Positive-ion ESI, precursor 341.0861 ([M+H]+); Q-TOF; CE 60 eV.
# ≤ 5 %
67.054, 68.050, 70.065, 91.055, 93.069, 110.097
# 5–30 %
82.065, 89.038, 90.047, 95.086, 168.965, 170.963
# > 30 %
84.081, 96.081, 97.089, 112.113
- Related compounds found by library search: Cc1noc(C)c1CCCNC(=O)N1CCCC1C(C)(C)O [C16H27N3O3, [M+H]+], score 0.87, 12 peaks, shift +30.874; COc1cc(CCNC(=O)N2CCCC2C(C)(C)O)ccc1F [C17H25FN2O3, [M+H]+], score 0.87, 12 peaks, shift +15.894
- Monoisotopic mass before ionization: 340.0786
- Formula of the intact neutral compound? C15H21BrN2O2
- What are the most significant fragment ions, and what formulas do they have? 168.965 C7H6Br+, 112.113 C7H14N+, 97.089 C6H11N+, 96.081 C6H10N+, 84.081 C5H10N+
- The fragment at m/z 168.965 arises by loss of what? C8H16N2O2
- Functional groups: alcohol; urea; benzene ring; pyrrolidine; aryl bromide
- Can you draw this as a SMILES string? CC(C)(O)C1CCCN1C(=O)NCc1ccc(Br)cc1
- Exam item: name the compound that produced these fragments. N-[(4-bromophenyl)methyl]-2-(2-hydroxypropan-2-yl)pyrrolidine-1-carboxamide
